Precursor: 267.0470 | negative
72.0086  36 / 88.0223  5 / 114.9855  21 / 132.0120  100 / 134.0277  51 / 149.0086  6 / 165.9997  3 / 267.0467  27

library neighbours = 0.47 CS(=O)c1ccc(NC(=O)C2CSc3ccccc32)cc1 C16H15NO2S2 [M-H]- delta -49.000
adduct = [M-H]-
neutral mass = 268.0551
candidate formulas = C8H11ClF2N4O2 (+1.6 ppm), C5H12ClF3N4O3 (-2.7 ppm), C8H16N2O4S2 (-3.3 ppm), C14H11F3S (+3.4 ppm), C6H7F3N6O3 (+4.1 ppm); 18 CHNOPSFCl formulas within 5 ppm
formula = C8H16N2O4S2
precursor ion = C8H15N2O4S2-
fragments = 134.0277 C4H8NO2S-, 132.0120 C4H6NO2S-, 114.9855 C4H3O2S-, 88.0223 C3H6NS-, 72.0086 C2H2NO2-
np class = Amino acids and Peptides; Small peptides
groups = carboxylic acid; primary amine
smiles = NC(CCSSCCC(N)C(=O)O)C(=O)O
instrument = Orbitrap ID-X
collision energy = NCE 15%
